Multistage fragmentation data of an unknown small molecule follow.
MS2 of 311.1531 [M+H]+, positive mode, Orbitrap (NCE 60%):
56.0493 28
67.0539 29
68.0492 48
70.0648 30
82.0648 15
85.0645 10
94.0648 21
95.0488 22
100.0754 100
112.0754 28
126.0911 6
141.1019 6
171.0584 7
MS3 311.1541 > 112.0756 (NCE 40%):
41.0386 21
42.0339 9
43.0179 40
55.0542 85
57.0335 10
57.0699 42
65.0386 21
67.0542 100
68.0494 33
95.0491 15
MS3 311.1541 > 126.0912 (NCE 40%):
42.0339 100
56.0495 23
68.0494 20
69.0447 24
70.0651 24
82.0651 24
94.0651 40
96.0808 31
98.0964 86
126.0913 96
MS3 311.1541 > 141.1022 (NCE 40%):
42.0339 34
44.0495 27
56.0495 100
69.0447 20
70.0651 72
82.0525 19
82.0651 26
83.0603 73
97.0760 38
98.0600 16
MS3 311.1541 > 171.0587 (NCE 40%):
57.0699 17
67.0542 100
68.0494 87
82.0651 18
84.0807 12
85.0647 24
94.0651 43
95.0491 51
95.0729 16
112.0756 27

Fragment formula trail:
C14H23N4O2S+ -(C8H13N3OS)-> C6H10NO+
C14H23N4O2S+ -(C7H11N3OS)-> C7H12NO+
C14H23N4O2S+ -(C7H10N2OS)-> C7H13N2O+
C14H23N4O2S+ -(C7H12N2O)-> C7H11N2OS+
Formula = C14H22N4O2S
Smiles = C1CC(c2nsc(N3CC(N4CCOCC4)C3)n2)CCO1
